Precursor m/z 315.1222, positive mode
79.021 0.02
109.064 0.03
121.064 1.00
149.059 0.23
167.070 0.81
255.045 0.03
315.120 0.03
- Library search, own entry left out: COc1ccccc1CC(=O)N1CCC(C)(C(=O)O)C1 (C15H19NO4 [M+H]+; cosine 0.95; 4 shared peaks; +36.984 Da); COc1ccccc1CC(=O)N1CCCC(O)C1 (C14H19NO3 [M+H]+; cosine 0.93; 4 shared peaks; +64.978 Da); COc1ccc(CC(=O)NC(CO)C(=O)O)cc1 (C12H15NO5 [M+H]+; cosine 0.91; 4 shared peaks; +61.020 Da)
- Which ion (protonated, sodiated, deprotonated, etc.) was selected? [M+H]+
- What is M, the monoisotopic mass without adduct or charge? 314.1154
- What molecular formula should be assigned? C18H18O5
- Assign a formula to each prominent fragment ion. 167.070 C9H11O3+, 149.059 C9H9O2+, 121.064 C8H9O+
- Do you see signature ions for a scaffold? 121.064 = methoxybenzyl
- Annotated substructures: ester, ketone, methoxy, benzene ring
- Connectivity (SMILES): COc1ccc(CC(=O)OCC(=O)c2ccc(OC)cc2)cc1
- Proposed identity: 2-(4-methoxyphenyl)-2-oxoethyl (4-methoxyphenyl)acetate
- Which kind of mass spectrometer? Orbitrap ID-X
- Which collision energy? 20% (normalized)
